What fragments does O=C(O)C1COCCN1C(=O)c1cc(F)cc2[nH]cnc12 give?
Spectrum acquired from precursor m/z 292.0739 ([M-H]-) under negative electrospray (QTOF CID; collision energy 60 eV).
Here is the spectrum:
strong (>30%): 135.037
medium (5-30%): 115.030 133.021 134.029
